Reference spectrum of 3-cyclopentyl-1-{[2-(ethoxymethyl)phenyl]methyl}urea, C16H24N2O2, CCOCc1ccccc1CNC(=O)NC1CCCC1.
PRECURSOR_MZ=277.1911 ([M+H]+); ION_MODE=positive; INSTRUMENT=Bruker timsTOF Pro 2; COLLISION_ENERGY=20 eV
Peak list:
big peaks [>30%] | 120.082 [C8H10N+] 231.149 [C14H19N2O+]
mid-size peaks [5-30%] | 105.070 [C8H9+]
small peaks [<5%] | 163.090 166.123 [C10H16NO+] 232.144
Ion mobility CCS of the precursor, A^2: 166.7
